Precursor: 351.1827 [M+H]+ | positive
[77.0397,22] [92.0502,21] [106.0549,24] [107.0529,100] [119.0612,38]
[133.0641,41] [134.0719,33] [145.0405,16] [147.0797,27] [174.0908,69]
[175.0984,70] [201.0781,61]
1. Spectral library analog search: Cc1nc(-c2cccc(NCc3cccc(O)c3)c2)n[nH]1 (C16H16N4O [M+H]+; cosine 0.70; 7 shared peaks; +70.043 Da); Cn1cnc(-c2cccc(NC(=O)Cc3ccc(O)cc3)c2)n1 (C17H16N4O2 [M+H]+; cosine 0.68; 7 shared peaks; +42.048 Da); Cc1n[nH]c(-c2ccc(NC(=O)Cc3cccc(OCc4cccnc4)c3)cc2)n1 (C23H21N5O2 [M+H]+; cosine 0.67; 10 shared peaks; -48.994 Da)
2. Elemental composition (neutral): C20H22N4O2
3. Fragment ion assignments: 201.0781 C10H9N4O+, 175.0984 C9H11N4+, 174.0908 C11H12NO+
4. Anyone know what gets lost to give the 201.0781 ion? C10H14O
5. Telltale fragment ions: 77.0397 = phenyl
6. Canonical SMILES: CCCOc1cccc(CC(=O)Nc2ccc(-c3nc(C)n[nH]3)cc2)c1
7. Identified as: N-[4-(3-methyl-1H-1,2,4-triazol-5-yl)phenyl]-2-(3-propoxyphenyl)acetamide
8. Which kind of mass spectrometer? Bruker timsTOF Pro 2
9. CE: 60 eV
10. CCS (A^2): 201.7
